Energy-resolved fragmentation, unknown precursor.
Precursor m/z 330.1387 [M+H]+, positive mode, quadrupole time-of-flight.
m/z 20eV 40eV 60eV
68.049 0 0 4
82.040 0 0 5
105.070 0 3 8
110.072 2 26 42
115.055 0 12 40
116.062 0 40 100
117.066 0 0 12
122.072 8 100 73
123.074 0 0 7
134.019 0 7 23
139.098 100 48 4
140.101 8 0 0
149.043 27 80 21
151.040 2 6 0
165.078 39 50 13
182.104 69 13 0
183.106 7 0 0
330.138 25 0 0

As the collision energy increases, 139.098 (C6H11N4+) gives way to 116.062 (C9H8+) as the dominant ion.
{"fragments": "182.104 C7H12N5O+; 165.078 C7H9N4O+; 149.043 C9H9S+; 139.098 C6H11N4+; 134.019 C8H6S+; 122.072 C6H8N3+; 116.062 C9H8+; 115.055 C9H7+", "formula": "C16H19N5OS", "smiles": "O=C(NCc1nnc2n1CCC2)NC1CCSc2ccccc21"}
